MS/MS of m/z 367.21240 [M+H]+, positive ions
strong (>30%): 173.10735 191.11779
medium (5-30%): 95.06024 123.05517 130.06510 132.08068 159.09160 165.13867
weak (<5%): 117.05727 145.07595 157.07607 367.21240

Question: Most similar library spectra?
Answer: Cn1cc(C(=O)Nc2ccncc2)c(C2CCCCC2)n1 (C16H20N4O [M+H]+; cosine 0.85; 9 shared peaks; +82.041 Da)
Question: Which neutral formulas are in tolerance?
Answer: C21H34OS2 (0.0 ppm), C21H26N4O2 (-1.2 ppm), C13H28ClFN8O (-2.0 ppm), C16H29F3N4S (-3.8 ppm); 21 CHNOPSFCl formulas within 5 ppm
Question: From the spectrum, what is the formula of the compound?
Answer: C21H26N4O2
Question: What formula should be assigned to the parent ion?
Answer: C21H27N4O2+
Question: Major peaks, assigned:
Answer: 191.11779 C11H15N2O+, 173.10735 C11H13N2+, 123.05517 C6H7N2O+
Question: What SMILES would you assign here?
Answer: Cn1cc(C(=O)NCCC2C(=O)Nc3ccccc32)c(C2CCCCC2)n1
Question: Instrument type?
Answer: Orbitrap ID-X, MSn scans merged into one pseudo-MS2
Question: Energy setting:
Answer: NCE 20/30/40/60 merged
